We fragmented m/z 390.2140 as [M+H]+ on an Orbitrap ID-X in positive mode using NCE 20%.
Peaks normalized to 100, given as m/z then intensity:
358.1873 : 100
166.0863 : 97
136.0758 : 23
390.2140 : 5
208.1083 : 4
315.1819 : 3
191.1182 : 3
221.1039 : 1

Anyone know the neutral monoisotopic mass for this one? 389.2063
Formula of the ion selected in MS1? C19H28N5O4+
What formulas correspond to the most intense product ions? 358.1873 C18H24N5O3+; 208.1083 C10H14N3O2+; 166.0863 C9H12NO2+; 136.0758 C8H10NO+
What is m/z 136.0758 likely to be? C8H10NO+
From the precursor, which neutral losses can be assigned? CH4O (methanol) to 358.1873
Predicted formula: C19H27N5O4
Anyone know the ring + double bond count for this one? 9
Present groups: methoxy, secondary amine, aniline nitrogen, pyridine, pyrrolidine, pyrimidine
Give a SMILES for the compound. COCc1cnc(OC)c(CNC2CCN(c3cc(=O)n(C)c(=O)n3C)C2)c1
